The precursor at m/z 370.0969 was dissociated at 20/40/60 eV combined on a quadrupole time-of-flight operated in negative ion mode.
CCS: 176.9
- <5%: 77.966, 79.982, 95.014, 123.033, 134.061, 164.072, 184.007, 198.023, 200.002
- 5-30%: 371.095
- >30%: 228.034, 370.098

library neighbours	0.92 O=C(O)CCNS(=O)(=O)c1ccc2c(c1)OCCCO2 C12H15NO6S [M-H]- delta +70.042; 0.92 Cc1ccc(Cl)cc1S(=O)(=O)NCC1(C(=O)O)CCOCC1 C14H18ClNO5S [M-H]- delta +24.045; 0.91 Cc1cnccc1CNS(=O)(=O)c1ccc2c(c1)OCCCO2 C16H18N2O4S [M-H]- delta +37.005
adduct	[M-H]-
candidate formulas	C12H24Cl2N5O2P (-0.8 ppm), C16H21NO7S (+0.8 ppm), C10H20ClFN7O3P (+1.1 ppm), C14H16ClF2N7O (-8.4 ppm); 115 CHNOPSFCl formulas within 10 ppm
formula	C16H21NO7S
fragments	228.034 C9H10NO4S-; 79.982 H2NO2S-
smiles	O=C(O)C1(CNS(=O)(=O)c2ccc3c(c2)OCCCO3)CCOCC1
